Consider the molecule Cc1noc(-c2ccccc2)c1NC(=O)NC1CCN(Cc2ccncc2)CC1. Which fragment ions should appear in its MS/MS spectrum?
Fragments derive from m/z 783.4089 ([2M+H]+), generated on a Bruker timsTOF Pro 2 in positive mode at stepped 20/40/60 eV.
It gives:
175.124 16
192.149 29
270.125 7
344.149 16
392.207 100
Ion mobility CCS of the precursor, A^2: 271.7
